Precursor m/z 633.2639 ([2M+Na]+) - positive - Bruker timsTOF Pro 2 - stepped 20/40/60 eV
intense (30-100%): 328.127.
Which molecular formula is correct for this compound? C15H19N3O4
Key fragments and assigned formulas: 328.127 C15H19N3NaO4+
